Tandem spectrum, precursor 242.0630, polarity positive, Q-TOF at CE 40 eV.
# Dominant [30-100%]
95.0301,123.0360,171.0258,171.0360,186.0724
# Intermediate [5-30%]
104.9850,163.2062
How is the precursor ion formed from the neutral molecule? [M+H-H2O]+
Enter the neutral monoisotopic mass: 259.0656
Elemental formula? C11H11F2NO4
Which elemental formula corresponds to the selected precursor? C11H10F2NO3+
Fragment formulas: 186.0724 C9H10F2NO+; 171.0258 C8H5F2O2+
Q: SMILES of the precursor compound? O=C(NCCC(=O)O)c1cccc(OC(F)F)c1
